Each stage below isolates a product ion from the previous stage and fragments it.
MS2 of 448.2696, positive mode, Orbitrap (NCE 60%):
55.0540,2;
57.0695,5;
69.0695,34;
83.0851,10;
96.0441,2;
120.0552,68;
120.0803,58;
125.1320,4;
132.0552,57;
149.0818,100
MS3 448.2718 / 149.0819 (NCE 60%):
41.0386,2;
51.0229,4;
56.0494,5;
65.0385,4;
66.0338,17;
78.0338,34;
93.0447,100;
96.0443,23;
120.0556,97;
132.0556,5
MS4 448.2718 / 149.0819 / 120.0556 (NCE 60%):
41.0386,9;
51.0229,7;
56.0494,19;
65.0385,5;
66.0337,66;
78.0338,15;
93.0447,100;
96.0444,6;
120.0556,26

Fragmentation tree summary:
C26H34N5O2+, minus C19H25NO2 gives C7H9N4+, minus CH3N gives C6H6N3+
ADDUCT: [M+H]+
FORMULA: C26H33N5O2
SMILES: CC(C)C1CCC(C(=O)NC(Cc2ccccc2)C(=O)NCc2nnc3ccccn23)CC1
